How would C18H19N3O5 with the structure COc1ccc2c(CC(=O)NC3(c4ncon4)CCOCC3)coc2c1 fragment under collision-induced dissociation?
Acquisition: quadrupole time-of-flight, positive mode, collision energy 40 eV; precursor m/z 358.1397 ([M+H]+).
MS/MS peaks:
strong (>30%): 123.0558 [C6H7N2O+] 161.0606 [C10H9O2+]
medium (5-30%): 100.0764 [C5H10NO+] 133.0655 [C9H9O+] 153.0666 [C7H9N2O2+]
weak (<5%): 118.0415 [C6H4N3+] 135.0815 [C9H11O+] 141.0667 [C6H9N2O2+] 163.0760 [C10H11O2+] 170.0930 [C7H12N3O2+] 189.0549 [C11H9O3+]
CCS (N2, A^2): 177.9
